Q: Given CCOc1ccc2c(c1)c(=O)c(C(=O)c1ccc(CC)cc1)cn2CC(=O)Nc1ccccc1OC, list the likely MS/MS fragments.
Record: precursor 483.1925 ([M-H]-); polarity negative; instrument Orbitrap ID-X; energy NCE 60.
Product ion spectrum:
30-100%	172.0395, 291.0890 [C18H13NO3-], 305.1047 [C19H15NO3-]
5-30%	118.0292 [C7H4NO-], 278.0936, 304.0973 [C19H14NO3-], 320.1282 [C20H18NO3-]
0-5%	134.0240 [C7H4NO2-], 145.0286 [C9H5O2-], 146.0241 [C8H4NO2-], 276.1024 [C18H14NO2-], 331.0853
